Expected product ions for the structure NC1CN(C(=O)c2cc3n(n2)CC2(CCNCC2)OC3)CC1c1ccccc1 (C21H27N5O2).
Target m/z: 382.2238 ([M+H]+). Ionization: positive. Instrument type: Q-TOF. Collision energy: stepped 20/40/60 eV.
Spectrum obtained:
(79.0185 : 2) [C5H3O+],(96.0814 : 10) [C6H10N+],(128.0623 : 2) [C10H8+],(129.0704 : 7) [C10H9+],(146.0971 : 10) [C10H12N+],(220.1090 : 65) [C11H14N3O2+],(260.1513 : 2) [C13H18N5O+],(382.2254 : 100) [C21H28N5O2+]
CCS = 198.1
